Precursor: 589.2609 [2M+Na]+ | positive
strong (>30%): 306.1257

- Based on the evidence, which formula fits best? C13H21N3O2S
- What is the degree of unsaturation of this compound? 5
- MS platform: Bruker timsTOF Pro 2
- Collision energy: 20 eV
- Collision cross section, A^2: 238.1
